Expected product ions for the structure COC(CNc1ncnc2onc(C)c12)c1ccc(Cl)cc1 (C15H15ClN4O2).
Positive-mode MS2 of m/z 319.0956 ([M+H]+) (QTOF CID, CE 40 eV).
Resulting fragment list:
ions <- data.frame(mz = c(176.0266, 162.0108, 149.0157, 138.0232, 137.0155, 125.0157, 107.0245, 102.0468),
  intensity = c(28, 34, 32, 25, 54, 80, 100, 29))
CCS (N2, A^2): 173.3
